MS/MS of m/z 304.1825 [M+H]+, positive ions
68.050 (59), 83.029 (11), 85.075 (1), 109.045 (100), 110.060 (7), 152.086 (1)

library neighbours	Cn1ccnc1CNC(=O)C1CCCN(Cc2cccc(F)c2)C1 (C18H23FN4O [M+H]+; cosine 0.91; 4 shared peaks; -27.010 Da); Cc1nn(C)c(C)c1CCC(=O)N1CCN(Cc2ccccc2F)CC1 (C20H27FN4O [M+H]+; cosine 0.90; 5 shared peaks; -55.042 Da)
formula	C17H22FN3O
smiles	c1ccc(CN2CCN(Cc3c(C)noc3C)CC2)c(F)c1
instrument	Bruker timsTOF Pro 2
collision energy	60 eV
ccs	175.2
